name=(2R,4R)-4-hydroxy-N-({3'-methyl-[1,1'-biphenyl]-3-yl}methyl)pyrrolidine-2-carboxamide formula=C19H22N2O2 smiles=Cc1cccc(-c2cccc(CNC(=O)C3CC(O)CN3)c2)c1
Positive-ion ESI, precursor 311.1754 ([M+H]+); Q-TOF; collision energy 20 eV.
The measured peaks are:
high [> 30 %] at m/z 86.0607 [C4H8NO+], 181.1015 [C14H13+], 311.1763 [C19H23N2O2+].
mid [5–30 %] at m/z 198.1284 [C14H16N+], 266.1548 [C18H20NO+], 68.0503 [C4H6N+].
